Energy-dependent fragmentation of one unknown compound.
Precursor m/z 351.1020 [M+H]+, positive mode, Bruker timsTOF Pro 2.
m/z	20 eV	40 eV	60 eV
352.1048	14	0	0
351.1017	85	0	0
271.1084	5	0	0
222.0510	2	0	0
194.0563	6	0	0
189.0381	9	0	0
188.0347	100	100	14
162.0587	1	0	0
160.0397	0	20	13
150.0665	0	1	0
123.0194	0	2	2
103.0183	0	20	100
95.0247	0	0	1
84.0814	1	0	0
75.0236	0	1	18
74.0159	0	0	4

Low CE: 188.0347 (C10H6NO3+) most intense. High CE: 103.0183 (C7H3O+) most intense.
Question: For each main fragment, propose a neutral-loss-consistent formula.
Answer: 188.0347 C10H6NO3+, 160.0397 C9H6NO2+, 103.0183 C7H3O+, 75.0236 C6H3+
Question: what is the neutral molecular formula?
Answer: C16H18N2O5S
Question: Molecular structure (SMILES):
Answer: CS(=O)(=O)C1CCCN(C(=O)c2ccc3c(c2)C(=O)N(C)C3=O)C1
